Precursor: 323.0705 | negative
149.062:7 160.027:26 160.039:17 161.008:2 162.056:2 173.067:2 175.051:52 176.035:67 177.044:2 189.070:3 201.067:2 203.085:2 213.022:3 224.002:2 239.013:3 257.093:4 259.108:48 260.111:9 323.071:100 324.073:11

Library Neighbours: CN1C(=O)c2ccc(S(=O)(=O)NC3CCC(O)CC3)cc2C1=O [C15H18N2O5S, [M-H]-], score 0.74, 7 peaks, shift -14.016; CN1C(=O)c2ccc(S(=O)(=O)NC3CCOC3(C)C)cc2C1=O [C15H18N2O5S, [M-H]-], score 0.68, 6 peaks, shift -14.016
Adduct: [M-H]-
Formula: C14H16N2O5S
Groups: imide; alcohol; sulfonamide; benzene ring
Smiles: CN1C(=O)c2ccc(S(=O)(=O)NC3CCCC3O)cc2C1=O
Instrument: Bruker timsTOF Pro 2
Collision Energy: 20/40/60 eV combined
Ccs: 173.0
